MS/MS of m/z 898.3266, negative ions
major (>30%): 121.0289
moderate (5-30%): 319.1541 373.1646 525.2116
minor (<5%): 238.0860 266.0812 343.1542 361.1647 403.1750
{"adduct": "[M+HCOO]-", "formula": "C47H51NO14", "smiles": "CC(=O)OC1C(=O)C2(C)C(O)CC3OCC3(OC(C)=O)C2C(OC(=O)c2ccccc2)C2(O)CC(OC(=O)C(O)C(NC(=O)c3ccccc3)c3ccccc3)C(C)=C1C2(C)C", "main_family": "Taxaceae", "instrument": "Orbitrap ID-X", "collision_energy": "NCE 20%"}
